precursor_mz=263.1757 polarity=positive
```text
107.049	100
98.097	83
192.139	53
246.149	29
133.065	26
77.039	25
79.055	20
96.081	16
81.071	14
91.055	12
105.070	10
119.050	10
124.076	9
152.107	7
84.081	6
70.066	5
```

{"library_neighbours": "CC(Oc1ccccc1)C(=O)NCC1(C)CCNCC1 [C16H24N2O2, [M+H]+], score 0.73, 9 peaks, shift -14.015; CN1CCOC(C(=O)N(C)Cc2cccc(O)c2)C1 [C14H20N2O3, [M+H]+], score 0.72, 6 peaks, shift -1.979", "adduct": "[M+H]+", "neutral_mass": "262.1681", "formula": "C15H22N2O2", "fragments": "246.149 C15H20NO2+, 192.139 C12H18NO+, 133.065 C9H9O+, 107.049 C7H7O+, 98.097 C6H12N+", "groups": "amide; primary amine; benzene ring; piperidine", "smiles": "O(CC1CCCN(C(=O)CCN)C1)c1ccccc1", "instrument": "Bruker timsTOF Pro 2", "collision_energy": "40 eV", "ccs": "159.5"}
